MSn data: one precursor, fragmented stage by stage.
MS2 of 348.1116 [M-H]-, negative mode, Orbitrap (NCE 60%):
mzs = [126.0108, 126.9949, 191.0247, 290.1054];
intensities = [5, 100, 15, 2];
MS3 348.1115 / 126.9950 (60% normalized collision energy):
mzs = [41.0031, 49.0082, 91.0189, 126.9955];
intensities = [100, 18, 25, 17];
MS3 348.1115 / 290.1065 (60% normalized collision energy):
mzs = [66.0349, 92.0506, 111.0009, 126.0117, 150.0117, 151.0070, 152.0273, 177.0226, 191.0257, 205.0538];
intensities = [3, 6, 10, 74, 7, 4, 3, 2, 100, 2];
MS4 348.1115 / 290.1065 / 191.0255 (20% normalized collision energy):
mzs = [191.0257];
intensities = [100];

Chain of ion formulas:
C17H19ClN3O3-, minus C11H15N3O2 gives C6H4ClO-
C17H19ClN3O3-, minus C2H2O2 gives C15H17ClN3O-
formula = C17H20ClN3O3
smiles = c1(Cl)ccc(OCC(=O)Nc2cnn(CC3CCOCC3)c2)cc1
